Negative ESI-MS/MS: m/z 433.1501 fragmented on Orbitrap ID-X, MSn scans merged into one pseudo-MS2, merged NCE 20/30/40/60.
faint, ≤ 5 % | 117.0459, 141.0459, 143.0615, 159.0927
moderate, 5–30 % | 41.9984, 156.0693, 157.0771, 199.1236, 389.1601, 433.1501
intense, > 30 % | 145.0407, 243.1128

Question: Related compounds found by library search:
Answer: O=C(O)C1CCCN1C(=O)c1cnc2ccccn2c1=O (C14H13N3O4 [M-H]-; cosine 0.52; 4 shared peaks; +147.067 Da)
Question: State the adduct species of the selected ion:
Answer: [M-H]-
Question: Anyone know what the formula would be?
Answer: C23H22N4O5
Question: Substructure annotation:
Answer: carboxylic acid, lactam, alcohol, secondary amine, benzene ring, pyrimidine
Question: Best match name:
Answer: Tryptoquivaline Q
Question: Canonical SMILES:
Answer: CC1(C)NC2N(C1=O)c1ccccc1C2(O)CC(C(=O)O)n1cnc2ccccc2c1=O
